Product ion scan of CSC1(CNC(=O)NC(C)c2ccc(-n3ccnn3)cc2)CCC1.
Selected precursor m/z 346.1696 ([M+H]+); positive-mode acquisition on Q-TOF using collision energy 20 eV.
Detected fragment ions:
67.0546, 3
84.0815, 2
104.0625, 5
115.0584, 100
127.0875, 9
132.0848, 14
144.0816, 72
158.0643, 6
172.0875, 99
175.0915, 7
189.1143, 4
215.0937, 35
298.1666, 8
346.1706, 23
